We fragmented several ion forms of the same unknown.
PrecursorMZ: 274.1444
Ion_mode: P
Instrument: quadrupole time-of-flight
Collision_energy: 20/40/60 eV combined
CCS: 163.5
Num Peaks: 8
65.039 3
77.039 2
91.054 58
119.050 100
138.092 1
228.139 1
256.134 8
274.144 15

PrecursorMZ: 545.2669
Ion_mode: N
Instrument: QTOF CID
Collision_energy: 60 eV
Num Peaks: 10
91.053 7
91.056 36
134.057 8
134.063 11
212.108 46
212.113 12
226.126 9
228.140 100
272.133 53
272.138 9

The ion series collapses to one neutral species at 273.1371 from 274.1444 as [M+H]+, 273.1371 from 545.2669 as [2M-H]-.
1. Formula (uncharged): C16H19NO3
2. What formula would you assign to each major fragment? from the [M+H]+ precursor, 256.134 C16H18NO2+; 119.050 C8H7O+; 91.054 C7H7+
3. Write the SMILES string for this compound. Cc1ccccc1C(=O)N1CCC2(CC1)CC2C(=O)O
